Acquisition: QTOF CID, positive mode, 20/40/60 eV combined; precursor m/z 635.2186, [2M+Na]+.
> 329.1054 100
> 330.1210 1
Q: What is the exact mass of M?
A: 306.1150
Q: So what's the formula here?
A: C14H18N4O2S
